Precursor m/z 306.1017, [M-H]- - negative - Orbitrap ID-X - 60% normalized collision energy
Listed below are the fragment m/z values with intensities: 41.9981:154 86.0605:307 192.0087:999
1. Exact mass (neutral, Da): 307.1088
2. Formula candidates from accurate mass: C8H17F4N5OS (-0.1 ppm), C15H18ClN3O2 (+0.7 ppm), C12H19ClFN3O3 (-3.0 ppm); 20 CHNOPSFCl formulas within 5 ppm
3. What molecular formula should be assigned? C15H18ClN3O2
4. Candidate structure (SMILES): c1(Cl)cnc2ccc(OC)cc2c1NCC(C)(C)C(N)=O
